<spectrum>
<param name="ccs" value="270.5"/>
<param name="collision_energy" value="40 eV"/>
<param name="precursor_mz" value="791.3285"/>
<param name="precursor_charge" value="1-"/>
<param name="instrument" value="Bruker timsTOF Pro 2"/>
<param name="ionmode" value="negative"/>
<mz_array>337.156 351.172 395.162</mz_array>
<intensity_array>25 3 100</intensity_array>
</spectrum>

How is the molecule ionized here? [2M-H]-
What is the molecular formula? C22H24N2O5
Parent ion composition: C44H47N4O10-
What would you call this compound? 2-{3-[({1-[(4-methylphenyl)methyl]-5-oxopyrrolidin-2-yl}formamido)methyl]phenoxy}acetic acid
Translate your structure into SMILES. Cc1ccc(CN2C(=O)CCC2C(=O)NCc2cccc(OCC(=O)O)c2)cc1
